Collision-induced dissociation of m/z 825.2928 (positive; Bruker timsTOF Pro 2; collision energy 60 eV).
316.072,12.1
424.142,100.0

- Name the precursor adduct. [2M+Na]+
- Neutral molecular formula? C19H23N5O3S
